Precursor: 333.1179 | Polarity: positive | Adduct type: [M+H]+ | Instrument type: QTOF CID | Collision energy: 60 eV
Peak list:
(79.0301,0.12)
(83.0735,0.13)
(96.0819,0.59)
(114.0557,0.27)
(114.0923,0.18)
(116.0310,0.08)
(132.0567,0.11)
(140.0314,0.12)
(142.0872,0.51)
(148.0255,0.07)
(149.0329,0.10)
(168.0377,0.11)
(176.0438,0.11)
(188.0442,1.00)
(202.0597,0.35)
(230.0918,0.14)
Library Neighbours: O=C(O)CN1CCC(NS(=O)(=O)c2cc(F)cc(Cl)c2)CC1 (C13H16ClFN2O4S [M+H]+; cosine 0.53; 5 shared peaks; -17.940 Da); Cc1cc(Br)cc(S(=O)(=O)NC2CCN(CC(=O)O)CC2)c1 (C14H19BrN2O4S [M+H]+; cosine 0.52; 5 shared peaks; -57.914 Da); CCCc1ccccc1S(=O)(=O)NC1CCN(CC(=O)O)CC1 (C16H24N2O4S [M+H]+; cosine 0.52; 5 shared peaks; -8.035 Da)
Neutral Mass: 332.1096
Candidate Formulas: C17H23Cl2FO (-1.1 ppm), C13H15F3N4O3 (+3.0 ppm), C13H18F2N4O2S (-3.7 ppm), C15H21FO5S (+3.8 ppm); 72 CHNOPSFCl formulas within 10 ppm
Formula: C13H15F3N4O3
Groups: carboxylic acid, lactam, trifluoromethyl
Smiles: O=C(O)CN1CCCCC(Nc2ccc(C(F)(F)F)nn2)C1=O
Name: 2-(2-oxo-3-{[6-(trifluoromethyl)pyridazin-3-yl]amino}azepan-1-yl)acetic acid
